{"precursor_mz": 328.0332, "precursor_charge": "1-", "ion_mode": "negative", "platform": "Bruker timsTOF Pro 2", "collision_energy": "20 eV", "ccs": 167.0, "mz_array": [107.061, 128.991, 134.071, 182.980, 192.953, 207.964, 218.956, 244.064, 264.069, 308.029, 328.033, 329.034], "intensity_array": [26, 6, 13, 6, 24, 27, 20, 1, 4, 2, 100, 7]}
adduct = [M-H]-
candidate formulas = C8H16ClF3NO5P (-0.6 ppm), C13H13ClFN3O2S (+1.1 ppm), C12H15Cl2F2NO3 (+2.3 ppm), C8H11ClF3N7S (-9.9 ppm); 89 CHNOPSFCl formulas within 10 ppm
formula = C13H13ClFN3O2S
fragments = 218.956 C7H3ClFNO2S-; 207.964 C6H4ClFNO2S-; 192.953 C6H3ClFO2S-; 134.071 C7H8N3-; 128.991 C6H3ClF-; 107.061 C6H7N2-
rdbe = 8
smiles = CC1CN(S(=O)(=O)c2cc(F)ccc2Cl)Cc2c[nH]nc21
name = 5-(2-chloro-5-fluorobenzenesulfonyl)-7-methyl-2H,4H,5H,6H,7H-pyrazolo[4,3-c]pyridine
